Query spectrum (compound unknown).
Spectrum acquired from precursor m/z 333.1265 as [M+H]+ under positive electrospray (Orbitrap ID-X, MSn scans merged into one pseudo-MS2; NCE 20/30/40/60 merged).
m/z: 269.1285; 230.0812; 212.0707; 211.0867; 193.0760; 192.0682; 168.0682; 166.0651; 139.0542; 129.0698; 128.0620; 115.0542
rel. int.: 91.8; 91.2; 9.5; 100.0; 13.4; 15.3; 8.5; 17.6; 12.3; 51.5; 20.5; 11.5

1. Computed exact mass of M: 332.1195
2. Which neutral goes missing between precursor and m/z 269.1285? CH4OS
3. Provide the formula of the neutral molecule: C17H20N2O3S
4. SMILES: Cc1[nH]c(=O)c(C(=O)NC(C)C[S+](C)[O-])cc1-c1ccccc1
5. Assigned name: N-(1-methanesulfinylpropan-2-yl)-6-methyl-2-oxo-5-phenyl-1,2-dihydropyridine-3-carboxamide
